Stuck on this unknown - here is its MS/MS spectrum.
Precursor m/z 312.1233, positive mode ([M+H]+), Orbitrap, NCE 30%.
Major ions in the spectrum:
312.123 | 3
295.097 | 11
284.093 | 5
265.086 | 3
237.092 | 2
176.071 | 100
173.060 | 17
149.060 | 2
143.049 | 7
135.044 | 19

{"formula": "C18H17NO4", "groups": "secondary amine; benzene ring", "smiles": "O1COc2cc3c(cc21)C(Cc1ccc2c(c1)OCO2)NCC3"}
